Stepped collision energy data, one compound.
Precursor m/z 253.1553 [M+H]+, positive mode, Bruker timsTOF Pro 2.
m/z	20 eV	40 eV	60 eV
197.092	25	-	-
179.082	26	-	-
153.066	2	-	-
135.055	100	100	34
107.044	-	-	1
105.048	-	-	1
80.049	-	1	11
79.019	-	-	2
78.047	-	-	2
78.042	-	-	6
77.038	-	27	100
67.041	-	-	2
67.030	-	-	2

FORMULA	C13H20N2O3
NAME	2-hydroxyethyl 1-tert-butyl-5-cyclopropyl-1H-pyrazole-3-carboxylate
SMILES	CC(C)(C)n1nc(C(=O)OCCO)cc1C1CC1
